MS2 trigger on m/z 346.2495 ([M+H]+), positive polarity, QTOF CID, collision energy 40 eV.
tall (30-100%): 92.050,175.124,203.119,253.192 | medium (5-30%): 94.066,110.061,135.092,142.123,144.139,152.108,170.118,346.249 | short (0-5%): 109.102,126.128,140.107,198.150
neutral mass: 345.2416
precursor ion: C20H32N3O2+
fragments: 253.192 C14H25N2O2+, 203.119 C12H15N2O+, 175.124 C11H15N2+, 170.118 C9H16NO2+, 144.139 C8H18NO+, 135.092 C8H11N2+, 94.066 C6H8N+, 92.050 C6H6N+
formula: C20H31N3O2
smiles: CC(CO)C1CCN(C(=O)C2CCCN(Cc3cccnc3)C2)CC1
